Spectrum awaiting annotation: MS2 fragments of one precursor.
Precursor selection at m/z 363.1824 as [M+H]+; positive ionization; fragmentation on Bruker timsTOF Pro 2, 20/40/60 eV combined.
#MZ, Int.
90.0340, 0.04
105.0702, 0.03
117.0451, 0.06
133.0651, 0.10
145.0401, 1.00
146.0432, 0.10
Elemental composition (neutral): C21H22N4O2
SMILES: n12ccccc1c(C(=O)N1CCN(C(=O)c3ccc(CC)cc3)CC1)cn2
